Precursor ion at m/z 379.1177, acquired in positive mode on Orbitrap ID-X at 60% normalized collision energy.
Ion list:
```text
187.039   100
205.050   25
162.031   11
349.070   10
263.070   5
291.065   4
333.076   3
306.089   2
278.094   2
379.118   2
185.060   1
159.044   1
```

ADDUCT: [M+H]+
NEUTRAL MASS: 378.1103
FORMULA: C22H18O6
CLASS: Phenylpropanoids and polyketides > Isoflavonoids
GROUPS: methoxy; benzene ring
NAME: Jamaicin
SMILES: COc1cc2c(cc1-c1coc3c4c(ccc3c1=O)OC(C)(C)C=C4)OCO2
